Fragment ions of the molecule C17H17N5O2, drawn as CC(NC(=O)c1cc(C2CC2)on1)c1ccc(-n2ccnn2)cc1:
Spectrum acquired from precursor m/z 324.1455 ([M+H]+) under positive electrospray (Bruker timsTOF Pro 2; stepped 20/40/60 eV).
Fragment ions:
103.0548(4)[C8H7+]  104.0620(8)[C8H8+]  144.0815(9)  145.0650(21)  172.0860(36)[C10H10N3+]  173.0918(19)  215.0935(38)[C11H11N4O+]  324.1463(100)[C17H18N5O2+]
CCS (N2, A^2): 192.9
